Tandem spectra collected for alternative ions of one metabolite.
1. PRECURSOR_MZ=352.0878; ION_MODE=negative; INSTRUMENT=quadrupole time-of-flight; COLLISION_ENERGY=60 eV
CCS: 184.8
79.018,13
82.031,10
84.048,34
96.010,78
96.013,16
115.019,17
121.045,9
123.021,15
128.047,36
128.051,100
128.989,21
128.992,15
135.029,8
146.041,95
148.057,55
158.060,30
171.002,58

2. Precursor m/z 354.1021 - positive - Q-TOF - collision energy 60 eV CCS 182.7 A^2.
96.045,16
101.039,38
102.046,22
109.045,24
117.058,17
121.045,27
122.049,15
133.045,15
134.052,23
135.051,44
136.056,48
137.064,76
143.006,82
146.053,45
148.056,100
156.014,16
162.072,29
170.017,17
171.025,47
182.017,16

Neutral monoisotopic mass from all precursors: 353.0951 from 352.0878 as [M-H]-, 353.0948 from 354.1021 as [M+H]+.
- Provide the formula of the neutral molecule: C16H17ClFN3O3
- Peak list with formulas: from the [M-H]- precursor, 171.002 C8H5ClFO-; 158.060 C10H8NO-; 148.057 C9H7FN-; 146.041 C9H5FN-; 115.019 C8H3O-
- Identify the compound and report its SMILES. Cc1cc(CNC(=O)N2CCOC(c3ccc(F)c(Cl)c3)C2)on1
- Which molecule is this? 2-(3-chloro-4-fluorophenyl)-N-[(3-methyl-1,2-oxazol-5-yl)methyl]morpholine-4-carboxamide
